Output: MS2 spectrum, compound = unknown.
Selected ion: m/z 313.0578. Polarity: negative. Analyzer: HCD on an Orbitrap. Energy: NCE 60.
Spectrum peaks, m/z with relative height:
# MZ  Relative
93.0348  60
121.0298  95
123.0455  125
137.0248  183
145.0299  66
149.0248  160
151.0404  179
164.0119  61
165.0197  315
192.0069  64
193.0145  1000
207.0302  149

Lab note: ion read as [M-H]-, so M = 313.0578 + 1.0073 = 314.0651 Da.
With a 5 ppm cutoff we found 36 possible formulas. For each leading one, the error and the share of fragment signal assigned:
C14H10N4O5 -0.1 ppm, 100%
C12H12F2N4O2S +0.6 ppm, 100%
C11H11FN4O6 -3.8 ppm, 100%
C9H10F4N4O4 +4.0 ppm, 97%
C13H14O9 +4.1 ppm, 100%
Parsimony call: C13H14O9 (+4.1 ppm, RDBE 7) beats C14H10N4O5, which covers the fragments equally but needs more heteroatom kinds.
Observed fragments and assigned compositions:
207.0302 C10H7O5-, loss of C3H6O4
193.0145 C9H5O5-, loss of C4H8O4
165.0197 C8H5O4-, loss of C5H8O5
151.0404 C8H7O3-, loss of C5H6O6
149.0248 C8H5O3-, loss of C5H8O6
145.0299 C9H5O2-, loss of C4H8O7
137.0248 C7H5O3-, loss of C6H8O6
123.0455 C7H7O2-, loss of C6H6O7
121.0298 C7H5O2-, loss of C6H8O7
Cleavage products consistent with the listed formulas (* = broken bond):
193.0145 *C1OC(=O)c2cc(O)c(O)c(O)c2C1*
Compound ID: Norbergenin; molecular formula C13H14O9; SMILES O=C1OC2C(OC(CO)C(O)C2O)c2c1cc(O)c(O)c2O
Assigned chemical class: Benzene and substituted derivatives
